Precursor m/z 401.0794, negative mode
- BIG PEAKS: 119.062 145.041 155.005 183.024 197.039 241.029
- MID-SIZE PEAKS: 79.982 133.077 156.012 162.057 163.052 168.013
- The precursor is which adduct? [M-H]-
- Which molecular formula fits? C17H17F3N2O4S
- Report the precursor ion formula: C17H16F3N2O4S-
- What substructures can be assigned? ester; methoxy; aniline nitrogen; sulfonamide; benzene ring; trifluoromethyl
- Which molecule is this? methyl 2-[methyl({[2-(trifluoromethyl)phenyl]methyl})amino]-5-sulfamoylbenzoate
- Structural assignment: COC(=O)c1cc(S(N)(=O)=O)ccc1N(C)Cc1ccccc1C(F)(F)F
- Instrument: Bruker timsTOF Pro 2
- CE: 60 eV
- Collision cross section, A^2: 195.0
